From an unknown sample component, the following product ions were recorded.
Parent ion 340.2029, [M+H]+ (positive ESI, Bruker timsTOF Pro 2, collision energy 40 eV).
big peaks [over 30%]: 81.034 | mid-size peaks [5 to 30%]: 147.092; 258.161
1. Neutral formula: C20H25N3O2
2. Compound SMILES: O=C(c1cc(N2CCCC2)ccn1)N(Cc1ccco1)C1CCCC1
3. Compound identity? N-cyclopentyl-N-[(furan-2-yl)methyl]-4-(pyrrolidin-1-yl)pyridine-2-carboxamide
